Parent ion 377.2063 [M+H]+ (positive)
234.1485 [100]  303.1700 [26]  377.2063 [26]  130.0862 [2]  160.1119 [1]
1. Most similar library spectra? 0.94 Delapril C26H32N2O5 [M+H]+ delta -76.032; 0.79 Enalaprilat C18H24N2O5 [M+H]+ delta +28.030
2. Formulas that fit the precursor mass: C21H29FN2OS (+1.5 ppm), C20H28N2O5 (-2.1 ppm), C11H30FN6O5P (-2.4 ppm), C21H32N2S2 (-4.4 ppm), C16H29F5N2S (+5.0 ppm); 30 CHNOPSFCl formulas within 5 ppm
3. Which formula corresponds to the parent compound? C20H28N2O5
4. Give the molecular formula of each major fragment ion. 303.1700 C17H23N2O3+, 234.1485 C14H20NO2+
5. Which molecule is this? enalapril
6. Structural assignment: CC(NC(CCc1ccccc1)C(=O)OCC)C(=O)N1CCCC1C(=O)O
7. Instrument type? Orbitrap ID-X
8. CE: NCE 20%
